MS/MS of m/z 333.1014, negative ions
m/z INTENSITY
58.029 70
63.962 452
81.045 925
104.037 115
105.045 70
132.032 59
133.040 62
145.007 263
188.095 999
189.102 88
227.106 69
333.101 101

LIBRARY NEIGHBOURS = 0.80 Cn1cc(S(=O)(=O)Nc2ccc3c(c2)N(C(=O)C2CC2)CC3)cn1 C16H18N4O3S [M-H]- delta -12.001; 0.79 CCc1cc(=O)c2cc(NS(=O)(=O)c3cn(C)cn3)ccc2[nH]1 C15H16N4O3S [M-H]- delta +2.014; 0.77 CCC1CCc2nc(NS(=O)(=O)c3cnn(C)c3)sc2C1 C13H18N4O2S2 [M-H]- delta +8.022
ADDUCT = [M-H]-
CANDIDATE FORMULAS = C12H16F2N4O5 (-0.6 ppm), C11H22F3N2O2PS (-1.5 ppm), C15H18N4O3S (-3.8 ppm), C11H20ClN6O2P (+3.9 ppm), C13H12F2N8O (-4.6 ppm); 37 CHNOPSFCl formulas within 5 ppm
FORMULA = C15H18N4O3S
PRECURSOR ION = C15H17N4O3S-
SMILES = Cn1cc(S(=O)(=O)Nc2ccc(N3CCCCC3=O)cc2)cn1
INSTRUMENT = Orbitrap ID-X
COLLISION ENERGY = NCE 60%
